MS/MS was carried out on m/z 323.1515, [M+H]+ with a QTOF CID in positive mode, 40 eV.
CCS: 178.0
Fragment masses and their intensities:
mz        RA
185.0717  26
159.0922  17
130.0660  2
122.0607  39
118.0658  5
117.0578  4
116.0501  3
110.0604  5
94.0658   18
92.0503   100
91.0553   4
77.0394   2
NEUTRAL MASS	322.1430
PRECURSOR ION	C18H19N4O2+
FRAGMENTS	185.0717 C11H9N2O+, 159.0922 C10H11N2+, 122.0607 C7H8NO+, 94.0658 C6H8N+, 92.0503 C6H6N+
FORMULA	C18H18N4O2
RDBE	12
GROUPS	amide, methoxy, benzene ring, pyridine, pyrazole
SMILES	COc1ncccc1CNC(=O)c1cc(C)n(-c2ccccc2)n1
